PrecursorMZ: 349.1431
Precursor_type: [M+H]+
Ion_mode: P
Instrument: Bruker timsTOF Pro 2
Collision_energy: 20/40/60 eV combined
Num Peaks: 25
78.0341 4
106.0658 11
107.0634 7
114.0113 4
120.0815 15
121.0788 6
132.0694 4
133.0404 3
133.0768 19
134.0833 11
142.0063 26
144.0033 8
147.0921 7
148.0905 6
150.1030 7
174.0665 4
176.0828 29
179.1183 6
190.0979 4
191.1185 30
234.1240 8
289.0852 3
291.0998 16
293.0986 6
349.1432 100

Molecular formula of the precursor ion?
C17H22ClN4O2+
What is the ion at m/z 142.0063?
C6H5ClNO+
Deduce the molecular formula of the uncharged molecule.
C17H21ClN4O2
Report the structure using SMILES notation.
CC1CN(c2ccc(CNC(=O)c3cc(Cl)cn3C)cn2)CCO1
